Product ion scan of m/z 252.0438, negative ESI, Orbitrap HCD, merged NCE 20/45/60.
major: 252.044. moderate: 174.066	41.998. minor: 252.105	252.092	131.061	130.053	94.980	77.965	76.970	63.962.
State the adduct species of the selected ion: [M-H]-. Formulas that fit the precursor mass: C7H9F2N3O5 (+0.2 ppm), C11H4FN7 (-0.6 ppm), C13H7F4N (-1.5 ppm), C9H13ClFNO4 (-2.5 ppm), C10H11N3O3S (-4.1 ppm); 12 CHNOPSFCl formulas within 5 ppm. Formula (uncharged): C10H11N3O3S. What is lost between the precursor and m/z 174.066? CH2O2S. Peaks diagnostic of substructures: 41.998 = cyanate. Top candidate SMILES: Cc1[nH]nc2ccc(C(=O)NS(C)(=O)=O)cc12.
